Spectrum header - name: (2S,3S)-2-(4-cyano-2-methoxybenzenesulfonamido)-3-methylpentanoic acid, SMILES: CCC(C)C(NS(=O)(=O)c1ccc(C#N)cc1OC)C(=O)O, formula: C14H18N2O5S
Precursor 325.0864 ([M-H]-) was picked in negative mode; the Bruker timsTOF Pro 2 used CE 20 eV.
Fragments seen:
m/e | 102.036 | 132.046 | 196.007 | 211.018 | 325.087
Relative intensity | 25 | 44 | 88 | 74 | 100
assignment | C7H4N- | C8H6NO- | C8H6NO3S- | C8H7N2O3S- | C14H17N2O5S-
CCS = 171.0
